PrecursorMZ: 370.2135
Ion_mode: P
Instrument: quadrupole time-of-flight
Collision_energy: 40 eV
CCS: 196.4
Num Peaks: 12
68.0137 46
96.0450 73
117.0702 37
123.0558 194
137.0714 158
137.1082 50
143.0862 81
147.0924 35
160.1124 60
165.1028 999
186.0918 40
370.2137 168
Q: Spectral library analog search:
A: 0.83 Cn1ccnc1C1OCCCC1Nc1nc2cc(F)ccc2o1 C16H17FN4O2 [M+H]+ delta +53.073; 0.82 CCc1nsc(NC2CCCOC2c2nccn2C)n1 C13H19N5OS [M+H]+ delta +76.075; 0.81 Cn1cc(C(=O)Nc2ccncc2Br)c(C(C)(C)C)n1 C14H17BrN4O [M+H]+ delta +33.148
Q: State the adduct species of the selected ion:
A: [M+H]+
Q: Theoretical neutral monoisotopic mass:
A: 369.2052
Q: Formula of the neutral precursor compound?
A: C21H27N3O3
Q: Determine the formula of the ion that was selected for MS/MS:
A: C21H28N3O3+
Q: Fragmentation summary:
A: 165.1028 C9H13N2O+; 160.1124 C11H14N+; 143.0862 C11H11+; 137.1082 C8H13N2+; 137.0714 C7H9N2O+; 123.0558 C6H7N2O+; 96.0450 C5H6NO+; 68.0137 C3H2NO+
Q: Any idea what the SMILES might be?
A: CCn1cc(C(=O)N2CCC(C(=O)O)(c3ccccc3)CC2)c(C(C)C)n1
